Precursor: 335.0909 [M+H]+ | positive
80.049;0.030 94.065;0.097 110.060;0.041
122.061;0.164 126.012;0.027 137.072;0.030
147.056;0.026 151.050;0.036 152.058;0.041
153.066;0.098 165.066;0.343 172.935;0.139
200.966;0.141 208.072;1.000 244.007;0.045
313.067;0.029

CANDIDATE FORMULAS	C15H15ClN4O3 (+1.1 ppm), C13H19F5S2 (-3.6 ppm), C8H20ClN4O6P (+8.2 ppm); 100 CHNOPSFCl formulas within 10 ppm
FORMULA	C15H15ClN4O3
PRECURSOR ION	C15H16ClN4O3+
SMILES	O=C(Nc1ccccc1Cl)N1CCC(c2cc(=O)[nH]c(=O)[nH]2)C1
NAME	N-(2-chlorophenyl)-3-(2,6-dioxo-1,2,3,6-tetrahydropyrimidin-4-yl)pyrrolidine-1-carboxamide
INSTRUMENT	Bruker timsTOF Pro 2
COLLISION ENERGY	stepped 20/40/60 eV
CCS	173.3
